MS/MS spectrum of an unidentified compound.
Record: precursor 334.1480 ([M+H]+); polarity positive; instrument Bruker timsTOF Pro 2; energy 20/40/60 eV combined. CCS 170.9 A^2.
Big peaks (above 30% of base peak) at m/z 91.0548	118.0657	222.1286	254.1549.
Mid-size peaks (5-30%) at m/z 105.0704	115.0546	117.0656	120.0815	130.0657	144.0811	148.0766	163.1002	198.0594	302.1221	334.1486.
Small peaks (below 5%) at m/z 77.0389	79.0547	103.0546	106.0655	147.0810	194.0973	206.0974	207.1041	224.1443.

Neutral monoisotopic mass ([M+H]+): 334.1480 - 1.0073 = 333.1407 Da
46 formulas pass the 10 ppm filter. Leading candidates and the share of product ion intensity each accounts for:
C13H18F3N5O2 -1.6 ppm, 88%
C16H17F2N5O +1.8 ppm, 77%
C18H23NO3S +2.6 ppm, 93%
C14H22F2N3O2P -3.1 ppm, 91%
C13H21F2N5OS -8.3 ppm, 88%
Scoring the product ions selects C18H23NO3S (mass error +2.6 ppm, RDBE 8).
Given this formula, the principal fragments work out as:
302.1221 C17H20NO2S+, loss of methanol (CH4O)
254.1549 C17H20NO+, loss of CH4O2S
222.1286 C16H16N+, loss of C2H8O3S
118.0657 C8H8N+, loss of C10H16O3S
91.0548 C7H7+, loss of C11H17NO3S; benzyl/tropylium
Fragment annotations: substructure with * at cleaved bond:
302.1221 *C(CNc1ccccc1CS(C)(=O)=O)Cc1ccccc1
254.1549 *Cc1ccccc1NCC(Cc1ccccc1)OC
222.1286 *Cc1ccccc1NCC(*)Cc1ccccc1
118.0657 *CNc1ccccc1C*
Verdict: COC(CNc1ccccc1CS(C)(=O)=O)Cc1ccccc1 (formula C18H23NO3S).
